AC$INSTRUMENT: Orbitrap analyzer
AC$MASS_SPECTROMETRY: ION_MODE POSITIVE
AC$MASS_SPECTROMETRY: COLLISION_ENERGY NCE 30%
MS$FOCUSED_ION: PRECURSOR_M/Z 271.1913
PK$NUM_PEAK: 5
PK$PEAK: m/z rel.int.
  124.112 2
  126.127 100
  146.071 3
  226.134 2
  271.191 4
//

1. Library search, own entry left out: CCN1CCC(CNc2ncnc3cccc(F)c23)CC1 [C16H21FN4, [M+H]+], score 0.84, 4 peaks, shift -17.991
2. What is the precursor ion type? [M+H]+
3. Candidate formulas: C16H22N4 (-1.6 ppm), C15H26O4 (+3.4 ppm)
4. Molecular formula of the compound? C16H22N4
5. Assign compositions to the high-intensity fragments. 126.127 C8H16N+
6. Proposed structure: CCN1CCC(CNc2ncnc3ccccc23)CC1
